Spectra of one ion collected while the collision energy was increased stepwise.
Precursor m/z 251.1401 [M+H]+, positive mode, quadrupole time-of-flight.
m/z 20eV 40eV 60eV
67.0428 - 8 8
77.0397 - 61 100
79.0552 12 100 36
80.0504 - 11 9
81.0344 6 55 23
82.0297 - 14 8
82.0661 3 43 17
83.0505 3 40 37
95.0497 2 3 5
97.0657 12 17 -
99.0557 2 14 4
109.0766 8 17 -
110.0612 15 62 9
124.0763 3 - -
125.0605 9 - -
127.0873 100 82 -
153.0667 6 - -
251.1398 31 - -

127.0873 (C6H11N2O+) rules the low-energy spectrum, and 77.0397 (C6H5+) rules the high-energy one.
fragments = 127.0873 C6H11N2O+; 109.0766 C6H9N2+; 99.0557 C4H7N2O+; 97.0657 C6H9O+; 83.0505 C5H7O+; 81.0344 C5H5O+; 79.0552 C6H7+; 77.0397 C6H5+
formula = C13H18N2O3
smiles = C1CC(c2noc(C3CC4CCC3O4)n2)CCO1
name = rac-5-[(1R,2S,4S)-7-oxabicyclo[2.2.1]heptan-2-yl]-3-(oxan-4-yl)-1,2,4-oxadiazole
